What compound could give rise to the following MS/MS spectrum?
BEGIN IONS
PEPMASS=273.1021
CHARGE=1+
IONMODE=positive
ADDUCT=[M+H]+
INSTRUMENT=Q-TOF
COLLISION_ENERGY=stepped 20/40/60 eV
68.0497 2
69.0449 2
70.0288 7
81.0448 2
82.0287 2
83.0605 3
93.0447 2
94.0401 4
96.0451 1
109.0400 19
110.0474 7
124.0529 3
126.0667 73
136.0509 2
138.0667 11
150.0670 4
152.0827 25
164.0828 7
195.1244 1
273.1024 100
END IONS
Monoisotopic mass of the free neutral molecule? 272.0943. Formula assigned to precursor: C10H17N4O3S+. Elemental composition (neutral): C10H16N4O3S. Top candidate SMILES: COc1ccnc(N2CCN(S(C)(=O)=O)CC2)n1.
